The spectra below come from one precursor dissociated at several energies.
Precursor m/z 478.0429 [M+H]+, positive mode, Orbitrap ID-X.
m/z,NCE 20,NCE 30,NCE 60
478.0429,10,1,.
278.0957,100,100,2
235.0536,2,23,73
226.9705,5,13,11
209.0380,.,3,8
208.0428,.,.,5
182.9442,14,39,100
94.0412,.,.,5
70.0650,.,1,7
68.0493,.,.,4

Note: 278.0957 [C13H16N3O2S+] is the top peak at low CE, replaced by 182.9442 [C7H4BrO+] once the energy is high.
Fragments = 278.0957 C13H16N3O2S+; 235.0536 C11H11N2O2S+; 226.9705 C9H8BrO2+; 182.9442 C7H4BrO+
Formula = C20H20BrN3O4S
Smiles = O=C(OCCN1CCN(C2=NS(=O)(=O)c3ccccc32)CC1)c1ccccc1Br
Name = 2-[4-(1,1-dioxido-1,2-benzisothiazol-3-yl)-1-piperazinyl]ethyl 2-bromobenzoate
